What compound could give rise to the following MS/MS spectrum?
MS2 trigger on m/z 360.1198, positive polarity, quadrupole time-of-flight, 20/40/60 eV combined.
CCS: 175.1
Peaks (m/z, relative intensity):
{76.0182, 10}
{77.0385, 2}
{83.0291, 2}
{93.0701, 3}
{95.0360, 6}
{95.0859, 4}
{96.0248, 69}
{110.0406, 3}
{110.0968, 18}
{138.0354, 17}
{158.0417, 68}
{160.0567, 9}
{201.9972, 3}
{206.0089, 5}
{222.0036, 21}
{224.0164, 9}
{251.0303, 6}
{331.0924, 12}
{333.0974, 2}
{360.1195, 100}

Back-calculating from [M+H]+, 360.1198 - 1.0073 yields a neutral mass of 359.1125 Da.
Formula: C15H19F2N3O3S, +2.8 ppm, RDBE 7 (one of 90 candidates at 10 ppm).
Formulas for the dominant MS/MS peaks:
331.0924 C14H17F2N2O3S+, loss of CH3N
222.0036 C7H6F2NO3S+, loss of C8H14N2
160.0567 C7H8F2NO+, loss of C8H12N2O2S
158.0417 C7H6F2NO+, loss of C8H14N2O2S
138.0354 C7H5FNO+, loss of C8H15FN2O2S
110.0968 C7H12N+, loss of C8H8F2N2O3S
76.0182 C5H2N+, loss of C10H18F2N2O3S
Structure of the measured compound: N-[(1-cyanocyclohexyl)methyl]-2-(2,2-difluoroethoxy)pyridine-3-sulfonamide, C15H19F2N3O3S, N#CC1(CNS(=O)(=O)c2cccnc2OCC(F)F)CCCCC1.
